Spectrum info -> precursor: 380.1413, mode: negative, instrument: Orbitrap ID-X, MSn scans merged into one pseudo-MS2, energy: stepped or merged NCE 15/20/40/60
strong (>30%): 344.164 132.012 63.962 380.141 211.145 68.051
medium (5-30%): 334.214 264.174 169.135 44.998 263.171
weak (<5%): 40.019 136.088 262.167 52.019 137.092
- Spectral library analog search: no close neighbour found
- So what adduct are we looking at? [M+Cl]-
- State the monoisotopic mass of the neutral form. 345.1722
- Deduce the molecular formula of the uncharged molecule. C15H27N3O4S
- Parent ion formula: C15H27ClN3O4S-
- Can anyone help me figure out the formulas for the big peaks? 344.164 C15H26N3O4S-; 211.145 C11H19N2O2-; 169.135 C9H17N2O-; 132.012 C4H6NO2S-; 68.051 C4H6N-; 63.962 O2S-; 52.019 C3H2N-; 40.019 C2H2N-
- Characteristic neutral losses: ClH (hydrogen chloride) to 344.164
- SMILES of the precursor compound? CC(C)N1C(=O)CN(C(=O)CC2(C)CCS(=O)(=O)N2)CC1(C)C
